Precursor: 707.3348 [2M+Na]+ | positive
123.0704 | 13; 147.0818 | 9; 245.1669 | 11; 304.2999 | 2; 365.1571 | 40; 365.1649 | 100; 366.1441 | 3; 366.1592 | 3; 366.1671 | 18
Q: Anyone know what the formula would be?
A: C20H23FN2O2
Q: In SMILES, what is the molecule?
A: Cc1cc(CNC(=O)CNC2CCCc3c(O)cccc32)ccc1F
Q: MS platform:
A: Bruker timsTOF Pro 2
Q: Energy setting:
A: stepped 20/40/60 eV
